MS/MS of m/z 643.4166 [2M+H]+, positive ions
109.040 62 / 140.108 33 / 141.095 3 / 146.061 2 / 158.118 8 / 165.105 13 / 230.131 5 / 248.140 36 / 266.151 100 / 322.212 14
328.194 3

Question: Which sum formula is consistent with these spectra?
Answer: C17H27N3O3
Question: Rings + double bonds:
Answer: 6
Question: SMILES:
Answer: Cc1cc(C(=O)N2CCCCC2CCC(=O)O)nn1C(C)(C)C
Question: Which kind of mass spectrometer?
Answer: Bruker timsTOF Pro 2
Question: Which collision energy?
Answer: 60 eV
Question: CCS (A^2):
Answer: 247.4
